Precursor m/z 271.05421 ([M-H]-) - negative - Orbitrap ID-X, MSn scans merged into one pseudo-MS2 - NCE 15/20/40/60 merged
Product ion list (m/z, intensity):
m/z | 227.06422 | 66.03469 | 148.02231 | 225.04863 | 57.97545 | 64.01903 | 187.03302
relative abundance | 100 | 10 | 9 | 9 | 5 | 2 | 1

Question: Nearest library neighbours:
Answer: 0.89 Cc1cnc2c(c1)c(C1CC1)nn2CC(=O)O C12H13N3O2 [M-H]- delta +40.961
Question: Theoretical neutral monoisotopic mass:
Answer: 272.0619
Question: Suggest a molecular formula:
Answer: C14H12N2O2S
Question: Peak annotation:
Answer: 227.06422 C13H11N2S-; 225.04863 C13H9N2S-; 148.02231 C8H6NS-; 66.03469 C4H4N-
Question: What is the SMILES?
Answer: Cc1cc(C)c2c(-n3cccc3)c(C(=O)O)sc2n1
